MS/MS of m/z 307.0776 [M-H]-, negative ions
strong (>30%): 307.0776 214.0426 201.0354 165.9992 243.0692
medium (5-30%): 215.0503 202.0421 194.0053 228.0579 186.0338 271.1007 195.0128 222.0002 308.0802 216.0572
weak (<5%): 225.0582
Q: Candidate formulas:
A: C11H14F6O3 (+0.5 ppm), C14H14ClFN4O (+2.8 ppm), C13H19Cl2FN2O (-3.1 ppm), C8H16ClF3N4O3 (-4.6 ppm), C9H14ClF5N4 (+7.0 ppm); 61 CHNOPSFCl formulas within 10 ppm
Q: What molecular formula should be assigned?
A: C14H14ClFN4O
Q: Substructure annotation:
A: amide, primary amine, benzene ring, pyrrolidine, pyrazole, aryl fluoride, aryl chloride
Q: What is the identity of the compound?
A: 1-[3-(3-chloro-4-fluorophenyl)-1H-pyrazole-4-carbonyl]pyrrolidin-3-amine
Q: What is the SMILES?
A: NC1CCN(C(=O)c2c[nH]nc2-c2ccc(F)c(Cl)c2)C1
Q: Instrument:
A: Bruker timsTOF Pro 2
Q: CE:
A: 40 eV
Q: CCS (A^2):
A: 169.0
